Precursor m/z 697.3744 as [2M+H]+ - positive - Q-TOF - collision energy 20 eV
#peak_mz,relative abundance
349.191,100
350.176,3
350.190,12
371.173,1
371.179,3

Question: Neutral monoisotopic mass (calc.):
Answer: 348.1838
Question: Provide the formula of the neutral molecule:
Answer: C22H24N2O2
Question: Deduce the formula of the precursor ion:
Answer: C44H49N4O4+
